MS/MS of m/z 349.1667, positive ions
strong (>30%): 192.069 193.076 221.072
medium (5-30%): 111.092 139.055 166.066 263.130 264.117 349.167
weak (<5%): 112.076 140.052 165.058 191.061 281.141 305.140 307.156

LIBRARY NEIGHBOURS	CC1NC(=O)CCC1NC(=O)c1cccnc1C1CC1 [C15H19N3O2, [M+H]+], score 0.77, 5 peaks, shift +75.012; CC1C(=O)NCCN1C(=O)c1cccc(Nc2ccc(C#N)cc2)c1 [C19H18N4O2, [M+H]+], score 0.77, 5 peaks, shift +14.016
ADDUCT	[M+H]+
FORMULA	C20H20N4O2
SMILES	CC1CC(=O)NCCN1C(=O)c1cccc(Nc2ccc(C#N)cc2)c1
INSTRUMENT	Bruker timsTOF Pro 2
COLLISION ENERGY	20/40/60 eV combined
CCS	189.7
